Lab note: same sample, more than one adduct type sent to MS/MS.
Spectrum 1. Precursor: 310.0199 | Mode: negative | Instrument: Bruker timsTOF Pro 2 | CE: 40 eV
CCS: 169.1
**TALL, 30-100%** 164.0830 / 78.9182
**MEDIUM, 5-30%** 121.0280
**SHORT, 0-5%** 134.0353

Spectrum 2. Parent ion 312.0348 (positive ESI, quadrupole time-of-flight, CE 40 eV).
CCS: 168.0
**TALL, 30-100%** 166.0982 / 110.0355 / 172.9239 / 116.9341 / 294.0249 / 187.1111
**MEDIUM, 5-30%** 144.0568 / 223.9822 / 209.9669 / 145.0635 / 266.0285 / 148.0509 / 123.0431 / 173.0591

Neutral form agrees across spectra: 311.0272 from 310.0199 as [M-H]-; 311.0275 from 312.0348 as [M+H]+.
1. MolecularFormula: C12H14BrN3O2
2. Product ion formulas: from the [M-H]- precursor, 164.0830 C8H10N3O-; 78.9182 Br-
3. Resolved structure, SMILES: CCCCc1cc(NC(=O)c2ccc(Br)o2)[nH]n1
